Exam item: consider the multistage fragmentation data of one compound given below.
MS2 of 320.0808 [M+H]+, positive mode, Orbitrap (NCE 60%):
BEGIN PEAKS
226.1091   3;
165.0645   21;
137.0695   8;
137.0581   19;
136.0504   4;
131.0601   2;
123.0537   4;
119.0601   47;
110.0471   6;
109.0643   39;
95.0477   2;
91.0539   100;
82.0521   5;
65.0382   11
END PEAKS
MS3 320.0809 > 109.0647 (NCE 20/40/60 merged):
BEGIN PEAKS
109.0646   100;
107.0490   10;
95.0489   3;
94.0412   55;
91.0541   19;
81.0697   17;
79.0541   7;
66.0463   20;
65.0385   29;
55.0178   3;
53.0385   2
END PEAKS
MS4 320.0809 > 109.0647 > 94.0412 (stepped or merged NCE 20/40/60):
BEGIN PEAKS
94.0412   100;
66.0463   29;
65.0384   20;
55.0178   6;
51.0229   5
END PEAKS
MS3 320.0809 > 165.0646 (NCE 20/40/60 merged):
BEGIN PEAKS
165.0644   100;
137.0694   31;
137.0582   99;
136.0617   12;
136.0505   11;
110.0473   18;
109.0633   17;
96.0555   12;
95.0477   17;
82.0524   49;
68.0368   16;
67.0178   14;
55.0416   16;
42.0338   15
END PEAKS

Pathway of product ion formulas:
C13H14N5O3S+ -(C7H7O2S)-> C6H7N5O+
{"formula": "C13H13N5O3S", "smiles": "Cc1ccc(S(=O)(=O)Nc2nc3nc(C)cc(=O)n3[nH]2)cc1"}
